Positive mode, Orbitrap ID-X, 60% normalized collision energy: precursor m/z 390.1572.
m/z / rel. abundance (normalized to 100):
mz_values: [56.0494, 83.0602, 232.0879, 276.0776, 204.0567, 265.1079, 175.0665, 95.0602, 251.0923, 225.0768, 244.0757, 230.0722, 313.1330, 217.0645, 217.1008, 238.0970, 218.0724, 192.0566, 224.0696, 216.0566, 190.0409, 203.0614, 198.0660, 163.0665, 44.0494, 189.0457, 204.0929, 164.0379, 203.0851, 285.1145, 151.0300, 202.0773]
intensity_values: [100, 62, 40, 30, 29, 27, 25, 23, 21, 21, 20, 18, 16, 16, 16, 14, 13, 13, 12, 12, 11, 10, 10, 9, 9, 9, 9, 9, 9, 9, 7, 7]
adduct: [M+H]+
neutral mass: 389.1499
candidate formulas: C18H20FN5O4 (0.0 ppm), C10H22ClF2N9O3 (-0.8 ppm), C10H24FN7O6S (+1.7 ppm); 52 CHNOPSFCl formulas within 5 ppm
formula: C18H20FN5O4
fragments: 276.0776 C13H11FN3O3+, 265.1079 C15H13N4O+, 232.0879 C12H11FN3O+, 204.0567 C10H7FN3O+, 175.0665 C10H8FN2+, 95.0602 C5H7N2+, 83.0602 C4H7N2+, 56.0494 C3H6N+
smiles: CON=C1CN(c2nc3c(cc2F)c(=O)c(C(=O)O)cn3C2CC2)CC1CN
name: Gemifloxacin
